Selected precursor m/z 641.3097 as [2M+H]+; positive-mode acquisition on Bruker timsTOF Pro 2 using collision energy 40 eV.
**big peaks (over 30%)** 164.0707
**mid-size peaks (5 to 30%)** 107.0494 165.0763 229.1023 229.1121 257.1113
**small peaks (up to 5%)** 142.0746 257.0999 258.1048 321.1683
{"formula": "C20H20N2O2", "smiles": "NC(=O)COc1ccc(CNCc2ccc3ccccc3c2)cc1"}
